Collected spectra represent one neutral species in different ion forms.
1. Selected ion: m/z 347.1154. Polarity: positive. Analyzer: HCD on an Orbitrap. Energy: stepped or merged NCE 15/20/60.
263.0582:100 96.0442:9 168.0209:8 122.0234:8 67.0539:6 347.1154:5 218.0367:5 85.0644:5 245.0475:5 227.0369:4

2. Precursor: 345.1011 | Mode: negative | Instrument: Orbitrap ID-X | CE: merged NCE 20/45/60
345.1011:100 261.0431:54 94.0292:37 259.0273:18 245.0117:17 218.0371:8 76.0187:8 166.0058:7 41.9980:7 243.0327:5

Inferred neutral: 346.1081 from 347.1154 as [M+H]+; 346.1084 from 345.1011 as [M-H]-
1. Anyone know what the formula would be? C18H19ClN2O3
2. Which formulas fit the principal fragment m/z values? from the [M-H]- precursor, 261.0431 C13H10ClN2O2-, 259.0273 C13H8ClN2O2-, 245.0117 C12H6ClN2O2-, 94.0292 C5H4NO-, 76.0187 C5H2N-
3. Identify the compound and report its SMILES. Cc1ccc(Cl)cc1NC(=O)c1ccc(OC2CCOCC2)nc1
